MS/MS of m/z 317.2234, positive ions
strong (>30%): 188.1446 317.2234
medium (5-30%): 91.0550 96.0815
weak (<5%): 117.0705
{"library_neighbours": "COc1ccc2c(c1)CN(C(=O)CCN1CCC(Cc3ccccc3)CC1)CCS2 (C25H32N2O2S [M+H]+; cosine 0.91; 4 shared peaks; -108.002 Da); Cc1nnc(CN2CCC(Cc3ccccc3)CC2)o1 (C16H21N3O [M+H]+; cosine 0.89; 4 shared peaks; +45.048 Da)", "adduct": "[M+H]+", "formula": "C19H28N2O2", "diagnostic_ions": "91.0550 = benzyl/tropylium", "groups": "amide; tertiary amine; benzene ring; piperidine", "smiles": "O=C(CN1CCC(Cc2ccccc2)CC1)NCC1CCCO1", "name": "2-(4-benzylpiperidin-1-yl)-N-[(oxolan-2-yl)methyl]acetamide", "instrument": "Bruker timsTOF Pro 2", "collision_energy": "20/40/60 eV combined", "ccs": "187.3"}
